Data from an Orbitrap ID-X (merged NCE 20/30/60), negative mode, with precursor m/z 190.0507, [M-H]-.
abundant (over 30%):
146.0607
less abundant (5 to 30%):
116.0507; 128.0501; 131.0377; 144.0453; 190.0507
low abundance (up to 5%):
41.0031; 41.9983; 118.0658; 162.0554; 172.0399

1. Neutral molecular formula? C10H9NO3
2. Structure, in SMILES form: O=C(O)CC1C(=O)Nc2ccccc21
3. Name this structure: Oxindole-3-acetic acid
